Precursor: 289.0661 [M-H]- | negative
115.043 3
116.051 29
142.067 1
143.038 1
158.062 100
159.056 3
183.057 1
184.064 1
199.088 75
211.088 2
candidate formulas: C14H12ClFN4 (-0.3 ppm), C10H17ClF2O5 (+0.4 ppm), C14H14N2O3S (+3.0 ppm), C12H16F2N2S2 (+3.7 ppm), C8H16F2N2O5S (-4.9 ppm); 54 CHNOPSFCl formulas within 10 ppm
formula: C14H14N2O3S
precursor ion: C14H13N2O3S-
fragments: 199.088 C12H11N2O-, 116.051 C8H6N-, 115.043 C8H5N-
groups: carboxylic acid; amide; thioether; benzene ring; indole
smiles: O=C(NC1(C(=O)O)CCSC1)c1ccc2[nH]ccc2c1
instrument: Bruker timsTOF Pro 2
collision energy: 40 eV
